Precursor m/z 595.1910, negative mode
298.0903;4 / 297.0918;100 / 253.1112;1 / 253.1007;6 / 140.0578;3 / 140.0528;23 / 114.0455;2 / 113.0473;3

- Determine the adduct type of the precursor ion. [2M-H]-
- State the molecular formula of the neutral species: C13H18N2O4S
- Label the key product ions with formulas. 253.1007 C12H17N2O2S-, 140.0528 C7H10NS-
- Give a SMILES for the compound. CC(C)(C)c1ncsc1C(=O)N1CCOC(C(=O)O)C1
- Which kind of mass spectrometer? Bruker timsTOF Pro 2
- CE: 20/40/60 eV combined
- CCS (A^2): 232.6
